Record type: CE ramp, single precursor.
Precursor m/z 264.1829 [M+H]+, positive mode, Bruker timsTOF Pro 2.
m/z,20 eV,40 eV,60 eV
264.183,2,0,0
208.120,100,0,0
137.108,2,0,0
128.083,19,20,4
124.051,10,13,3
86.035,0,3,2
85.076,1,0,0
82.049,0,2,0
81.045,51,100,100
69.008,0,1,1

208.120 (C9H14N5O+) dominates at low energy and 81.045 (C4H5N2+) at high energy.
- What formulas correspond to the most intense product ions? 208.120 C9H14N5O+; 128.083 C5H10N3O+; 124.051 C5H6N3O+; 81.045 C4H5N2+
- Predicted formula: C13H21N5O
- Can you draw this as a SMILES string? CC(C)c1noc(NCc2cnn(C(C)(C)C)c2)n1
